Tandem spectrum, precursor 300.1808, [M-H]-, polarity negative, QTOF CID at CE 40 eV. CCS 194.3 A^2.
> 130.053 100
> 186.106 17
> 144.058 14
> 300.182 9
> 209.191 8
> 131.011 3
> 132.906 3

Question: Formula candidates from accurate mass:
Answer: C16H28FNOS (+1.7 ppm), C8H24FN7O4 (+2.3 ppm), C16H31NS2 (-5.7 ppm), C16H23N5O (-7.3 ppm); 12 CHNOPSFCl formulas within 10 ppm
Question: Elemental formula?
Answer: C16H23N5O
Question: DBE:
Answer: 8
Question: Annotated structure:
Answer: CNC(=O)CN1CCC(NCc2ccc3[nH]cnc3c2)CC1
Question: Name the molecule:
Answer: 2-(4-{[(1H-1,3-benzodiazol-5-yl)methyl]amino}piperidin-1-yl)-N-methylacetamide
